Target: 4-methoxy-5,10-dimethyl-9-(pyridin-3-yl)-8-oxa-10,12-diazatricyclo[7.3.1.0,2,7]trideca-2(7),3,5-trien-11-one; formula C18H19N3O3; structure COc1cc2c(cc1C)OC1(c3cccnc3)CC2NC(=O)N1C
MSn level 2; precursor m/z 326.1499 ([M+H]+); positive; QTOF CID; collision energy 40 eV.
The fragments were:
pk 119.061 100
pk 254.118 85
pk 104.050 78
pk 192.066 73
pk 326.151 51
pk 204.102 51
pk 135.092 49
pk 252.104 40
pk 148.077 28
pk 283.145 26
pk 253.106 23
pk 145.077 21
pk 239.094 17
pk 251.118 17
pk 133.053 12
pk 238.086 12
CCS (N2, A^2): 183.0
